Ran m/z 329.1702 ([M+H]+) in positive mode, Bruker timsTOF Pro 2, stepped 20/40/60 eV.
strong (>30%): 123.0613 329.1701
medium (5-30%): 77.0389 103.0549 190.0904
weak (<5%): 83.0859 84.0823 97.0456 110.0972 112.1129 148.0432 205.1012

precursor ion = C16H26FN2O2S+
formula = C16H25FN2O2S
rdbe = 5
smiles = CCC1CN(S(C)(=O)=O)CCC1NCc1ccc(C)c(F)c1
name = 3-ethyl-N-[(3-fluoro-4-methylphenyl)methyl]-1-methanesulfonylpiperidin-4-amine
